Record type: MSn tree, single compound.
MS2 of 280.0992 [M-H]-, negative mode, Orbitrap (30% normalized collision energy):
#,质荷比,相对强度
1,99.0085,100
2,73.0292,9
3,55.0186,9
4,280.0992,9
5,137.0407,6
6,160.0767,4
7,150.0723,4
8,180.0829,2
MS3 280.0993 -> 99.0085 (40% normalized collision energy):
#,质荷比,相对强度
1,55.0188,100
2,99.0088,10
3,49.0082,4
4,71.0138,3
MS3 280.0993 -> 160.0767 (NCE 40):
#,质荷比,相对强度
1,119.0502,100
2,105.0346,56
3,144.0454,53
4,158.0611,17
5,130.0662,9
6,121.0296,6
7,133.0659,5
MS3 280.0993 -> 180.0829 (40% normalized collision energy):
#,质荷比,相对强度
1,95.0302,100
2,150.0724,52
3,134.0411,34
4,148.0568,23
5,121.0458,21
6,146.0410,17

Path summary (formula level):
C14H15FNO4- -(C10H12FNO)-> C4H3O3-
C14H15FNO4- -(C4H5FO3)-> C10H10NO-
C14H15FNO4- -(C4H4O3)-> C10H11FNO-
1. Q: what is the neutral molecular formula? C14H16FNO4
2. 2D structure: O=C(O)CCC(=O)N1CCOC(c2ccc(F)cc2)C1
